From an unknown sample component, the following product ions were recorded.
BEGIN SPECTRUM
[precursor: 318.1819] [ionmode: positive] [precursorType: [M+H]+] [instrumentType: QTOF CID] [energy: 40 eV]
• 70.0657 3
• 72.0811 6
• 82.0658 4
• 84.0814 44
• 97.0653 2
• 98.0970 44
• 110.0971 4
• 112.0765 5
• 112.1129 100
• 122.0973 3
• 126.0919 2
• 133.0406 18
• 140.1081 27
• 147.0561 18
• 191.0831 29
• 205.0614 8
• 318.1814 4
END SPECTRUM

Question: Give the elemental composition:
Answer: C17H23N3O3
Question: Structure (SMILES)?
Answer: CCN1CCCC(c2nc(-c3ccc(OCCO)cc3)no2)C1
